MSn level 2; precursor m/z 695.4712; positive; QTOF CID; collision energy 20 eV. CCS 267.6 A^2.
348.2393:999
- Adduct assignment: [2M+H]+
- Formula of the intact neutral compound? C18H29N5O2
